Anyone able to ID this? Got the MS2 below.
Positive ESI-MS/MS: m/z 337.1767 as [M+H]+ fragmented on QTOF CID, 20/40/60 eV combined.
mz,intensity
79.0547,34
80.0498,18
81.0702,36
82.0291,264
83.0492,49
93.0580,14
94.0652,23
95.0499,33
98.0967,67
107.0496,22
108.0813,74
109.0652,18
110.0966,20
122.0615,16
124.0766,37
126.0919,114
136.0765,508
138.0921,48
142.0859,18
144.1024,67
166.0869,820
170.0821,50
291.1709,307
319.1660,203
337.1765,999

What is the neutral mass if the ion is [M+H]+? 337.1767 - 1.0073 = 336.1694 Da.
Considering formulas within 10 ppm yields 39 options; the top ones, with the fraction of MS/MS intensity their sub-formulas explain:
C10H24N8O3S +0.6 ppm, 100%
C17H24N2O5 +2.7 ppm, 100%
C11H25N6O4P +5.8 ppm, 100%
C10H21FN8O4 +7.3 ppm, 100%
Fragment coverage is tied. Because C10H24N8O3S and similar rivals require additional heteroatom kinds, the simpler C17H24N2O5 is chosen (+2.7 ppm; RDBE 7).
Main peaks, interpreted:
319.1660 C17H23N2O4+, loss of water (H2O)
291.1709 C16H23N2O3+, loss of formic acid (or H2O + CO) (CH2O2)
166.0869 C9H12NO2+, loss of C8H13NO3
136.0765 C8H10NO+, loss of C9H15NO4
126.0919 C7H12NO+, loss of C10H13NO4
108.0813 C7H10N+, loss of C10H15NO5
82.0291 C4H4NO+, loss of C13H21NO4
Q: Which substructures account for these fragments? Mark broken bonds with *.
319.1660 *C(=O)C1CCN(C(=O)C2(c3cc(C)no3)CCOCC2)CC1C
291.1709 *C1CCN(C(=O)C2(c3cc(C)no3)CCOCC2)CC1C
166.0869 *C1(c2cc(C)no2)CCOCC1
82.0291 *c1cc(C)no1
Name: rac-(3R,4R)-3-methyl-1-[4-(3-methyl-1,2-oxazol-5-yl)oxane-4-carbonyl]piperidine-4-carboxylic acid; Formula: C17H24N2O5; SMILES: Cc1cc(C2(C(=O)N3CCC(C(=O)O)C(C)C3)CCOCC2)on1
Heads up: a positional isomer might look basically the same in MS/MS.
